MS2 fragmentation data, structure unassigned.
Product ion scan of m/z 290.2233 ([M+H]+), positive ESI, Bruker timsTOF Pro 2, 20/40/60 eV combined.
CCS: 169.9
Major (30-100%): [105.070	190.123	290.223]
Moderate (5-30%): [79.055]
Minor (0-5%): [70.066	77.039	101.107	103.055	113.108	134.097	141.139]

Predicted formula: C17H27N3O. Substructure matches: amide; tertiary amine; benzene ring; piperazine. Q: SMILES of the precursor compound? Cc1ccccc1CC(=O)NCCCN1CCN(C)CC1.
